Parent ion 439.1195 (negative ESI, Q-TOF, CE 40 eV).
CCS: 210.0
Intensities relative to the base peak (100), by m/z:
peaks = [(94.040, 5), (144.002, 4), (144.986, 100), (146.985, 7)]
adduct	[M+HCOO]-
neutral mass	394.1208
candidate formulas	C10H22Cl2F2N8O2 (+0.5 ppm), C18H20ClFN4O3 (+1.3 ppm), C15H23F5O4S (-6.2 ppm), C14H16F2N10S (-8.9 ppm), C16H21F3N2O4S (+9.9 ppm); 173 CHNOPSFCl formulas within 10 ppm
formula	C18H20ClFN4O3
smiles	N1(c2ccncn2)CC(OC)CC1CNC(=O)COc1ccc(F)cc1Cl
